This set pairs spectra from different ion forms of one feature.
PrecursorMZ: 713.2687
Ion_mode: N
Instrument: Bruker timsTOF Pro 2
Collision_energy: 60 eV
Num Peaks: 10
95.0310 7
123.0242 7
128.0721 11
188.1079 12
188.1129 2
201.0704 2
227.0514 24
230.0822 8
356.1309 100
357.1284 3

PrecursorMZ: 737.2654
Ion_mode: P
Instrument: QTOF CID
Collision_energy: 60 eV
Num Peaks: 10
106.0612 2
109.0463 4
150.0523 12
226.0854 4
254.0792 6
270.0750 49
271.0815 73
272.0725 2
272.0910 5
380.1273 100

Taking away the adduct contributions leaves 357.1380 from 713.2687 as [2M-H]-; 357.1381 from 737.2654 as [2M+Na]+.
Neutral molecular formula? C20H20FNO4. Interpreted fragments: from the [2M+Na]+ precursor, 380.1273 C20H20FNNaO4+, 254.0792 C13H13NNaO3+, 150.0523 C6H9NNaO2+. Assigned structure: C1CN(C(=O)c2ccccc2OCc2ccc(F)cc2)CCC1C(=O)O.
